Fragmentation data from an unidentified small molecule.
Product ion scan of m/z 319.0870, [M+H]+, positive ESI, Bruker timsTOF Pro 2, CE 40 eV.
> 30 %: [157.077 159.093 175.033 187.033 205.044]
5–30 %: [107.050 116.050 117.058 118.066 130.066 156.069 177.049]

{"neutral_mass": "318.0787", "formula": "C14H14N4O3S", "rdbe": "10", "smiles": "Cc1nc(CS(=O)(=O)c2nccn2-c2ccccc2C)no1"}
